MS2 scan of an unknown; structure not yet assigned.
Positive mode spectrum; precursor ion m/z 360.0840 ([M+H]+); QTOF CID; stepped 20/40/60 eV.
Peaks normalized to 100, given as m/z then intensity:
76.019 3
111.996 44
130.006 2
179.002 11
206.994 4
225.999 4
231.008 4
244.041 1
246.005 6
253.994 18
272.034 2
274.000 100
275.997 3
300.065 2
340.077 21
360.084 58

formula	C14H13ClF3N5O
smiles	NC1CCN(C(=O)c2cnn(-c3ncccc3Cl)c2C(F)(F)F)C1
